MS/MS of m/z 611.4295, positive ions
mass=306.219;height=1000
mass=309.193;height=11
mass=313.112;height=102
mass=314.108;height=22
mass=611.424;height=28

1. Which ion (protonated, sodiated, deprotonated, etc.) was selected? [2M+H]+
2. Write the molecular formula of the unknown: C17H27N3O2
3. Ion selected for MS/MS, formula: C34H55N6O4+
4. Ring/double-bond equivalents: 6
5. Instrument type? Bruker timsTOF Pro 2
6. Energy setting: 20 eV
7. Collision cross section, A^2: 242.3
